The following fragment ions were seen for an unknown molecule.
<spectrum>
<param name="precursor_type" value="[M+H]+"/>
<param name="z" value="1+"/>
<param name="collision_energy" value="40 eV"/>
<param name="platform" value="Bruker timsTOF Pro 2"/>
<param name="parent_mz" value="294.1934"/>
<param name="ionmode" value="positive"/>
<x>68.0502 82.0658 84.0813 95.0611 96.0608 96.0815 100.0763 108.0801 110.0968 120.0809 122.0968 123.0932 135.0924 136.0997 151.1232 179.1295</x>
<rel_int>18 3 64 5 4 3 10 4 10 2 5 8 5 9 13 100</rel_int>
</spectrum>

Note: [M+H]+ assumed; M = 294.1934 - 1.0073 = 293.1861 Da.
9 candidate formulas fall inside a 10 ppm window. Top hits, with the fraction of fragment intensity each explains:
C11H24FN5O3 -0.7 ppm, 47%
C14H23N5O2 +3.2 ppm, 96%
C13H27NO6 +7.8 ppm, 66%
C9H21F2N9 -9.1 ppm, 51%
With C14H23N5O2, the peak at m/z 151.1232 becomes C9H15N2+; with C13H27NO6 it stays unassigned.
best_formula=C14H23N5O2 ppm_error=+3.2 rdbe=6
Annotated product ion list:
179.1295 C9H15N4+, loss of C5H9NO2
151.1232 C9H15N2+, loss of C5H9N3O2
136.0997 C8H12N2+, loss of C6H12N3O2
110.0968 C7H12N+, loss of C7H12N4O2
100.0763 C5H10NO+, loss of C9H14N4O; methylene-morpholinium
84.0813 C5H10N+, loss of C9H14N4O2; tetrahydropyridinium (piperidine type)
68.0502 C4H6N+, loss of C10H18N4O2
The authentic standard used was 4-{1-[(1-methyl-1H-1,2,3-triazol-4-yl)methyl]piperidine-2-carbonyl}morpholine, C14H23N5O2, SMILES Cn1cc(CN2CCCCC2C(=O)N2CCOCC2)nn1.
